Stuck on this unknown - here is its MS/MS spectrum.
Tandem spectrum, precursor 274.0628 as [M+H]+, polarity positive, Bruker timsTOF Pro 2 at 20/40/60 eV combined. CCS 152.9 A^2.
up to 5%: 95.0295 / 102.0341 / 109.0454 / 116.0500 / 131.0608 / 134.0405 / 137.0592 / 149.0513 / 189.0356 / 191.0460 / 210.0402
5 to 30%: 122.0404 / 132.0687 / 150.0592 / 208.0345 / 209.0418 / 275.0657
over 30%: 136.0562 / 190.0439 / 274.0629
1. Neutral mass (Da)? 273.0548
2. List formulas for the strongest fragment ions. 209.0418 C9H8FN3S+; 208.0345 C9H7FN3S+; 190.0439 C9H8N3S+; 109.0454 C7H6F+; 95.0295 C6H4F+
3. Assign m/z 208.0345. C9H7FN3S+
4. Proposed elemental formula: C11H10F3N3S
5. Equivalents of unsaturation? 7
6. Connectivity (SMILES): Cn1c(SCC(F)F)nnc1-c1ccccc1F
7. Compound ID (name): 3-[(2,2-difluoroethyl)sulfanyl]-5-(2-fluorophenyl)-4-methyl-4H-1,2,4-triazole
